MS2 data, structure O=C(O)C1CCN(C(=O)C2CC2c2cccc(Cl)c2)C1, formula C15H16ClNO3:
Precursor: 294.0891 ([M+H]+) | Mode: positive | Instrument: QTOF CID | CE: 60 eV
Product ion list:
peaks = {
    70.065: (3, "C4H8N+"),
    89.039: (5, "C7H5+"),
    98.060: (3, "C5H8NO+"),
    115.055: (100, "C9H7+"),
    116.062: (71, "C9H8+"),
    125.016: (5, "C7H6Cl+"),
    126.047: (13, "C10H6+"),
    143.050: (2, "C10H7O+"),
    144.058: 73,
    161.014: (4, "C10H6Cl+")
}
